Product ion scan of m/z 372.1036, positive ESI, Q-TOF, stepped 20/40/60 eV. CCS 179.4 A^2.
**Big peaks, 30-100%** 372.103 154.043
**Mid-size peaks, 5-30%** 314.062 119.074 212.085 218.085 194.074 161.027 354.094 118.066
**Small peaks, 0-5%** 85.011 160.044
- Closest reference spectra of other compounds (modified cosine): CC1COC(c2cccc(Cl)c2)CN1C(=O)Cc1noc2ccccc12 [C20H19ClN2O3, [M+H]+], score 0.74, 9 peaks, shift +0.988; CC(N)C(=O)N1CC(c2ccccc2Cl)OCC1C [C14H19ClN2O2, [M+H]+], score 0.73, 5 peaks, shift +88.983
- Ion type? [M+H]+
- Neutral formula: C17H22ClNO4S
- Peak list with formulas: 314.062 C14H17ClNO3S+; 218.085 C9H16NO3S+; 212.085 C11H15ClNO+; 154.043 C8H9ClN+; 119.074 C8H9N+
- Write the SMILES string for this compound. CC1COC(c2cccc(Cl)c2)CN1C(=O)C1CCCCS1(=O)=O
